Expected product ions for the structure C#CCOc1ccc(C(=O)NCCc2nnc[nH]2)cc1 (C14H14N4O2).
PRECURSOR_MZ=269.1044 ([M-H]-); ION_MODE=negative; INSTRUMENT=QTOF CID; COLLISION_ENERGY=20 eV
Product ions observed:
s (over 30%): 148.0407 [C8H6NO2-] / 230.0813 [C11H10N4O2-] / 269.1050 [C14H13N4O2-]
m (5 to 30%): 82.0416 [C3H4N3-] / 94.0418 [C4H4N3-] / 111.0683 [C4H7N4-] / 120.0217 [C5H2N3O-] / 131.0510 [C9H7O-] / 135.0322 / 137.0465 [C5H5N4O-]
Ion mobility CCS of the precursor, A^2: 171.0
